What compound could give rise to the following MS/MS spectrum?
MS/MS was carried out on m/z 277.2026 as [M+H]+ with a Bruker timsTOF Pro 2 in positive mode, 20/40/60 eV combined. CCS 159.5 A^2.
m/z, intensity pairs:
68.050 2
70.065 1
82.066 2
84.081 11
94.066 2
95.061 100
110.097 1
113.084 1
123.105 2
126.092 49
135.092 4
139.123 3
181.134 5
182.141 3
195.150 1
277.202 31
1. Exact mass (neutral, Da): 276.1950
2. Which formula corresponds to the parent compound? C15H24N4O
3. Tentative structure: CC(=O)N(CC1CCCN1Cc1ccnn1C)C1CC1
